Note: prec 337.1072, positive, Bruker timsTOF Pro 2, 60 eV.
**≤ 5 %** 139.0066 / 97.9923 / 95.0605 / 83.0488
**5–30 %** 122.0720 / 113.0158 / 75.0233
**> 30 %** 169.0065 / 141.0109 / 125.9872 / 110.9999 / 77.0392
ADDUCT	[M+H]+
NEUTRAL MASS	336.0989
FORMULA	C15H17ClN4O3
PRECURSOR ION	C15H18ClN4O3+
RDBE	9
SMILES	COc1ccc(C(=O)NCC2CCOC2c2ncn[nH]2)cc1Cl
